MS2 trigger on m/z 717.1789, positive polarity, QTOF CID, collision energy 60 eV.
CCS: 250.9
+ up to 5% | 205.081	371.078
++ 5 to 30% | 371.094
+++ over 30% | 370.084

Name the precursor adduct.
[2M+Na]+
Which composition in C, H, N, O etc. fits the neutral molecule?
C16H17N3O4S
